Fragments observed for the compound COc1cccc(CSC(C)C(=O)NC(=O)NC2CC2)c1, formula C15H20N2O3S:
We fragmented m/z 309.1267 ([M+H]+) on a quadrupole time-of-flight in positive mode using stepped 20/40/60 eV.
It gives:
65.039:2 77.039:9 78.046:7 91.055:29 106.042:4 121.065:100 147.081:10 155.082:2 161.097:3 181.069:11 209.063:4
